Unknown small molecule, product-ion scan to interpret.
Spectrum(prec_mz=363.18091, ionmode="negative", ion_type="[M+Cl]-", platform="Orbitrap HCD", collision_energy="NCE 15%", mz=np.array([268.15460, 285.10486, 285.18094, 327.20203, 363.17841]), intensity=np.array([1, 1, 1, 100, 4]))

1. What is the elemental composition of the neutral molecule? C15H28N4O4
2. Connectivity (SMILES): CCC(CC)C(NC(C)=O)C1C(N=C(N)N)CC(C(=O)O)C1O
3. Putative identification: Peramivir
